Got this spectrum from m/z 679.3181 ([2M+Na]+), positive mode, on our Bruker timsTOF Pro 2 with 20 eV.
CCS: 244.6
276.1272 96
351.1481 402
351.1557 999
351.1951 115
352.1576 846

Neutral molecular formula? C16H20N6O2
